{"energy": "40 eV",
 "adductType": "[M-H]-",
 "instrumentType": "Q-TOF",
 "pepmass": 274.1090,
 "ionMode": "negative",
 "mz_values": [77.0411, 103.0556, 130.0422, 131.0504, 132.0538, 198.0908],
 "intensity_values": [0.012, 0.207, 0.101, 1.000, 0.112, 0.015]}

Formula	C15H17NO4
Smiles	O=C(NCC1(CO)COC1)C1=Cc2ccccc2OC1
